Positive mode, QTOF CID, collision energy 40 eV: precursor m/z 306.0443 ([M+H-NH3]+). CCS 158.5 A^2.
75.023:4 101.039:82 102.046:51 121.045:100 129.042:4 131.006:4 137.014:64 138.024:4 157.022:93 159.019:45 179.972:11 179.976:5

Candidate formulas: C9H9F3N6O4 (-0.5 ppm), C14H12ClFN4O2 (+0.9 ppm), C17H10F4O2 (+5.8 ppm), C11H10N6O6 (-8.1 ppm), C10H8ClFN10 (+9.2 ppm); 95 CHNOPSFCl formulas within 10 ppm
Which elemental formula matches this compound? C14H12ClFN4O2
Fragment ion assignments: 157.022 C8H7ClF+, 131.006 C6H5ClF+, 121.045 C8H6F+, 101.039 C8H5+, 75.023 C6H3+
Detected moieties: amide; benzene ring; aryl fluoride; aryl chloride
Output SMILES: NC(=O)c1nccnc1C(=O)NCCc1ccc(F)cc1Cl
